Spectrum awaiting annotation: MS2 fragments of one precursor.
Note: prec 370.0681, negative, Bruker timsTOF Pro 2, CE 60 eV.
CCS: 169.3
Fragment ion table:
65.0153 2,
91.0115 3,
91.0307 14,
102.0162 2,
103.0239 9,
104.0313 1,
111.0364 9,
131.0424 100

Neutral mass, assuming [M-H]-: 370.0681 + 1.0073 = 371.0754 Da.
Formula: C15H15F2N3O4S, +0.7 ppm, RDBE 9 (one of 134 candidates at 10 ppm).
Explaining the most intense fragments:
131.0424 C5H5F2N2-, loss of C10H9NO4S
111.0364 C5H4FN2-, loss of C10H10FNO4S
91.0307 C5H3N2-, loss of C10H11F2NO4S
The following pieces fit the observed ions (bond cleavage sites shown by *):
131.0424 *c1cnn(CC(F)F)c1
Record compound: 1-{[1-(2,2-difluoroethyl)-1H-pyrazol-4-yl]sulfonyl}-1,2,3,4-tetrahydroquinoline-4-carboxylic acid [C15H15F2N3O4S] O=C(O)C1CCN(S(=O)(=O)c2cnn(CC(F)F)c2)c2ccccc21
Closely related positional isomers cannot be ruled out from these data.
